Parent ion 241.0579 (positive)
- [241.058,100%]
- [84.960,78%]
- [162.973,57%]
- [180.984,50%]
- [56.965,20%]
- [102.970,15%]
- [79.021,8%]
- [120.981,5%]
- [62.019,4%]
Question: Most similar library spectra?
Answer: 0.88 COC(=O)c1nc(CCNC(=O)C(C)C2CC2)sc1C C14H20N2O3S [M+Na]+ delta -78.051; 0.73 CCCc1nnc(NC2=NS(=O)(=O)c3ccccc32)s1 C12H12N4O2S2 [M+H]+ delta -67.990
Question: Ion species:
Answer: [M+Na]+
Question: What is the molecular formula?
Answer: C11H10N2O3
Question: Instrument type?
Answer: Orbitrap ID-X
Question: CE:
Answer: NCE 15/20/60 merged
